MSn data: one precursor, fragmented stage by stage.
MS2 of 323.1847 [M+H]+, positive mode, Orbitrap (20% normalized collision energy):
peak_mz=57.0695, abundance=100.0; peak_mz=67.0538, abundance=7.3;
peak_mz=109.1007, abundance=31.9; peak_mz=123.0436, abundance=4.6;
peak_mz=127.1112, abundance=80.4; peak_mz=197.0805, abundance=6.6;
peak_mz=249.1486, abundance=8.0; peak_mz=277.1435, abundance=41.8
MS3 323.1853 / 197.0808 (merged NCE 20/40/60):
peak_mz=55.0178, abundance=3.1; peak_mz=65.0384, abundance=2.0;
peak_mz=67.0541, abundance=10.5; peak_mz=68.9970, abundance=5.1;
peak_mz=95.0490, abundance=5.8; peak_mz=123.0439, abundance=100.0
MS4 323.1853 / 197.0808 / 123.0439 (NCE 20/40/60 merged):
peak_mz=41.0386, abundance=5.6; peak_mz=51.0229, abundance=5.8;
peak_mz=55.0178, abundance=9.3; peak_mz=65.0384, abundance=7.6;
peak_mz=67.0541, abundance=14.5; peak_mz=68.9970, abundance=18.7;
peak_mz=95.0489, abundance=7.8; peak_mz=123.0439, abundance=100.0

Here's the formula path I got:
C18H27O5+, minus C8H14O gives C10H13O4+, minus C3H6O2 gives C7H7O2+
Best-fit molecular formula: C18H26O5. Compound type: Organooxygen compounds / Carbonyl compounds. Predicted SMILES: CCCCCCCC(=O)c1c(O)cc(O)cc1CC(=O)OCC. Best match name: Cytosporone b. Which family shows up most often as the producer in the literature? Diaporthaceae.
